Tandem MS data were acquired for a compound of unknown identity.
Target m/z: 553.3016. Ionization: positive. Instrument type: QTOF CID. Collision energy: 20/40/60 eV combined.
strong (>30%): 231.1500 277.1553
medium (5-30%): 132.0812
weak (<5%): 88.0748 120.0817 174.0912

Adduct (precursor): [2M+H]+
Molecular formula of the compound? C15H20N2O3
Assigned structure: CCC(C(=O)O)N1CCc2c(cccc2NC(C)=O)C1
